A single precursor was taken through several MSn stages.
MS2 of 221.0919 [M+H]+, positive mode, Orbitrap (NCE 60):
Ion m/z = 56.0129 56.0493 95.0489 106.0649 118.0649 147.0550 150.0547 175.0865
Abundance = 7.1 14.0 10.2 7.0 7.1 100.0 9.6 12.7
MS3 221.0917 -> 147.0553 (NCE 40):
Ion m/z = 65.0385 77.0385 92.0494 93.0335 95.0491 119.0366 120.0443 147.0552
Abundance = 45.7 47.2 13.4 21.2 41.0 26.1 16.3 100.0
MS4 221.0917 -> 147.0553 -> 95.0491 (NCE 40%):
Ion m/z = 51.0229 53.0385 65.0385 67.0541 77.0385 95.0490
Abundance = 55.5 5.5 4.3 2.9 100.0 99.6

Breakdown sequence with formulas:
C11H13N2O3+ -(C3H6O2)-> C8H7N2O+ -(C2N2)-> C6H7O+
Question: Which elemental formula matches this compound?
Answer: C11H12N2O3
Question: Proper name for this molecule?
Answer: 3-(2-oxo-1,3-diazinan-1-yl)benzoic acid
Question: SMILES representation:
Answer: O=C(O)c1cccc(N2CCCNC2=O)c1
